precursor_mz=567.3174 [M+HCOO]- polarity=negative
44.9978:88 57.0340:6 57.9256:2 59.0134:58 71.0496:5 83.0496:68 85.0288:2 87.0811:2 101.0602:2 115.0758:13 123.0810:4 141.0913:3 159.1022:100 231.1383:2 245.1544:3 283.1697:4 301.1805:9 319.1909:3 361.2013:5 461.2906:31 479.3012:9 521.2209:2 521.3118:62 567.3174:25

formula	C29H46O8
fragments	159.1022 C8H15O3-, 83.0496 C5H7O-, 44.9978 CHO2-
diagnostic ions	59.0134 = acetate or sugar cross-ring ion
class	Lipids and lipid-like molecules > Steroids and steroid derivatives
smiles	CC(=O)OC1CC2(C)C(CC1O)C(=O)C=C1C2CCC2(C)C(C(C)(O)C(O)CCC(C)(C)O)CCC12O
name	2-O-Acetyl-20-hydroxyecdysone
main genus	Rhaponticum
instrument	Orbitrap ID-X
collision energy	NCE 20/30/60 merged
